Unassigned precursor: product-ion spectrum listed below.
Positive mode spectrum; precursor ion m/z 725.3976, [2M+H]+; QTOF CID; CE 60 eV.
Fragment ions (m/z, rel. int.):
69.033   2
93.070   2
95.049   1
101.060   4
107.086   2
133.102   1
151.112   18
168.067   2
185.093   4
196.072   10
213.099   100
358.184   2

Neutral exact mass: 362.1954. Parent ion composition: C36H53N8O8+. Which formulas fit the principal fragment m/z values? 213.099 C8H13N4O3+, 196.072 C8H10N3O3+, 151.112 C10H15O+, 101.060 C5H9O2+. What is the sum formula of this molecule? C18H26N4O4. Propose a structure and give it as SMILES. COC1COCC1n1cc(C(=O)NC23CC4CC(CC(O)(C4)C2)C3)nn1.
